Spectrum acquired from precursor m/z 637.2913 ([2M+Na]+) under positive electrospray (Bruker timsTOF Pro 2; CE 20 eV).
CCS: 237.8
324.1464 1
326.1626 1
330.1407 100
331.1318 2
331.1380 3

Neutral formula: C13H20F3N3O2
Formula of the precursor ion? C26H40F6N6NaO4+
